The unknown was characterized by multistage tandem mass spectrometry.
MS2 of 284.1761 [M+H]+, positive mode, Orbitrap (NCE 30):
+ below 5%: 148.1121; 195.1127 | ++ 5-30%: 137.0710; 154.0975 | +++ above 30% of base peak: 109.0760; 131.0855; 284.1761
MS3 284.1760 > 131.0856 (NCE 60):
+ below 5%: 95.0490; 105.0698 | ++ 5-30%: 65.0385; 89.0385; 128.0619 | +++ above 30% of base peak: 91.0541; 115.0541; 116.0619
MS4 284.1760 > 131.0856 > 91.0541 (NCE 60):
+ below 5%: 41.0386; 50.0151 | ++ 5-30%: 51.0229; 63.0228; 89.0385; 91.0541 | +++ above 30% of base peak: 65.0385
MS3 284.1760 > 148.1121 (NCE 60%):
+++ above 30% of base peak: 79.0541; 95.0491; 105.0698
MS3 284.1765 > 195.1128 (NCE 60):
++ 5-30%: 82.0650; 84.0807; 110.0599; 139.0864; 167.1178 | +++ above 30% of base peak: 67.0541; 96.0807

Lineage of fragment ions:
C17H22N3O+ -(C7H11N3O)-> C10H11+ -(C3H4)-> C7H7+
C17H22N3O+ -(C7H8N2O)-> C10H14N+
formula	C17H21N3O
smiles	Cc1ccc2c(c1)CCC2NC(=O)Cc1c(C)n[nH]c1C
